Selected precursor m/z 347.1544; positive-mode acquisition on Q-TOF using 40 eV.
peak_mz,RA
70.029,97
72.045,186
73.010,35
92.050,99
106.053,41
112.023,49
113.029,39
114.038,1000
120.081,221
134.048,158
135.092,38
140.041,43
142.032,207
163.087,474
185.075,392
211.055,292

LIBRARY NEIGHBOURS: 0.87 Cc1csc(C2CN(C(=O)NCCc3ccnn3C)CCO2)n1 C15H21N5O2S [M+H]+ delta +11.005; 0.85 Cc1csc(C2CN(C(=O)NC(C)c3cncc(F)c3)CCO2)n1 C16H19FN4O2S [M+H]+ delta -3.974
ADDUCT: [M+H]+
NEUTRAL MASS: 346.1463
FORMULA: C17H22N4O2S
FRAGMENTS: 185.075 C8H13N2OS+, 163.087 C9H11N2O+, 142.032 C6H8NOS+, 134.048 C7H6N2O+, 120.081 C8H10N+, 114.038 C5H8NS+, 92.050 C6H6N+, 72.045 C3H6NO+
SMILES: CCC(NC(=O)N1CCOC(c2nc(C)cs2)C1)c1ccncc1
